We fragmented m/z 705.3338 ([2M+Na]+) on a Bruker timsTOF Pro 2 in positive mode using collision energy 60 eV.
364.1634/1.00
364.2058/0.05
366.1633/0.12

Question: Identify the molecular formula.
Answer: C19H23N3O3
Question: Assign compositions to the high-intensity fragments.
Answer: 364.1634 C19H23N3NaO3+
Question: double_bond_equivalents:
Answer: 10
